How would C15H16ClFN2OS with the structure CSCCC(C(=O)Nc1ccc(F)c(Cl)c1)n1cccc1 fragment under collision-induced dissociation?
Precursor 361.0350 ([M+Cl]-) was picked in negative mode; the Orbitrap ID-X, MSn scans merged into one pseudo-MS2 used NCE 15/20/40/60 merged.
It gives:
325.0586 (100) 46.9959 (67) 66.0348 (31) 277.0549 (25) 106.0663 (11) 144.0020 (4) 169.9813 (3)
